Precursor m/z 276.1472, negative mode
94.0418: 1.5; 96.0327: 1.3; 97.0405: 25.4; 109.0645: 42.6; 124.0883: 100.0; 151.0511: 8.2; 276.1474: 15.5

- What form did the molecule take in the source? [M-H]-
- What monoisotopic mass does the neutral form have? 277.1539
- Formulas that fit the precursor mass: C10H20FN5O3 (-2.0 ppm), C13H19N5O2 (+2.2 ppm), C8H20ClN9 (+5.3 ppm), C12H23NO6 (+7.0 ppm), C10H23N5O2S (-10.0 ppm); 9 CHNOPSFCl formulas within 10 ppm
- What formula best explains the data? C13H19N5O2
- Give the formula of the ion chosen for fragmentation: C13H18N5O2-
- 2D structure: c1(C)cc(NC(=O)CCn2nc(CC)nc2CC)no1
- Record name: 3-(3,5-diethyl-1H-1,2,4-triazol-1-yl)-N-(5-methyl-1,2-oxazol-3-yl)propanamide
- Instrument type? Bruker timsTOF Pro 2
- Collision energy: stepped 20/40/60 eV
- CCS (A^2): 173.0
